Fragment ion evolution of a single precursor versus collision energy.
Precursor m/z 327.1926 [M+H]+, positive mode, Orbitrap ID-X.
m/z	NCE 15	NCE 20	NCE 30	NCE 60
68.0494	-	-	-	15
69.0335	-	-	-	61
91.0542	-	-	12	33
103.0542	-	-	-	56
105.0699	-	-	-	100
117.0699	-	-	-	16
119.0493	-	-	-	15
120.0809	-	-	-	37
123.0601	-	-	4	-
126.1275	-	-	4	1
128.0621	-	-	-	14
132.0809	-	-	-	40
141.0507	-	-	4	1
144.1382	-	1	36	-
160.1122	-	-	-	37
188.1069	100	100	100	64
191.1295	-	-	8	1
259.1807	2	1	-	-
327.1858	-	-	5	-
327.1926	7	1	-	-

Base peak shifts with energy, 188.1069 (C12H14NO+) first, then 105.0699 (C8H9+) at the top of the ramp.
Fragments: 188.1069 C12H14NO+, 160.1122 C11H14N+, 132.0809 C9H10N+, 128.0621 C10H8+, 120.0809 C8H10N+, 117.0699 C9H9+, 105.0699 C8H9+, 103.0542 C8H7+
Formula: C17H22N6O
Smiles: CN(c1nnnn1Cc1ccc(CN2CCCC2=O)cc1)C1CC1
